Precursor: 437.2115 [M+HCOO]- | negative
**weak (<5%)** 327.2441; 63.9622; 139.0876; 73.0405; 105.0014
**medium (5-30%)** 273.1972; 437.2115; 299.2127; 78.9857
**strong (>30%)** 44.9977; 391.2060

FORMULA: C21H32N2O3S
FRAGMENTS: 391.2060 C21H31N2O3S-, 327.2441 C21H31N2O-, 299.2127 C19H27N2O-, 273.1972 C17H25N2O-, 78.9857 CH3O2S-
SMILES: CC(C)(C)c1ccc(C2(NC(=O)CN3CCS(=O)(=O)CC3)CCCC2)cc1
INSTRUMENT: Orbitrap ID-X, MSn scans merged into one pseudo-MS2
COLLISION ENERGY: stepped or merged NCE 15/20/40/60
